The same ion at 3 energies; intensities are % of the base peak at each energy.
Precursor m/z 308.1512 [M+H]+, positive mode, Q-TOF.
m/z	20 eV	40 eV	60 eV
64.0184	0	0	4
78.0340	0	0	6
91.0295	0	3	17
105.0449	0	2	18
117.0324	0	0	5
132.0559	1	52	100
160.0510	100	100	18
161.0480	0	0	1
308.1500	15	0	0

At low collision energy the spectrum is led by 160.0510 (C8H6N3O+); at high energy, 132.0559 (C7H6N3+) takes over.
FORMULA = C17H17N5O
SMILES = Cn1cnc2cc(C(=O)N(Cc3ccccn3)C3CC3)cnc21
